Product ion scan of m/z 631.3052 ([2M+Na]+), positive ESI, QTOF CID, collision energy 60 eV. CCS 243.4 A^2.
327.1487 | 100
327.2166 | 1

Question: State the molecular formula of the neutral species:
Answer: C17H21FN2O2
